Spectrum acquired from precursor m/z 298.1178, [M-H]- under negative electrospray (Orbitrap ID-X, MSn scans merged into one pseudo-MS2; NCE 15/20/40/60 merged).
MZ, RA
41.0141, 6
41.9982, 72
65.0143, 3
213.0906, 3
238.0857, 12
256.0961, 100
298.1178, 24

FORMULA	C11H18ClN7O
FRAGMENTS	238.0857 C10H13ClN5-; 41.9982 CNO-; 41.0141 CHN2-
RDBE	6
CLASS	Organoheterocyclic compounds > Diazines > Pyrazines
SMILES	CCN(c1nc(N)c(C(=O)N=C(N)N)nc1Cl)C(C)C
NAME	EIPA
